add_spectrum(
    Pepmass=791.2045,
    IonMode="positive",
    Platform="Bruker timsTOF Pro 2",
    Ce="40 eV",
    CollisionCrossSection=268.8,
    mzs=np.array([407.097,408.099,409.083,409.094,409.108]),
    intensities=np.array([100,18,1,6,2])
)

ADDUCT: [2M+Na]+
NEUTRAL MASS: 384.1068
FORMULA: C16H18F2N4O3S
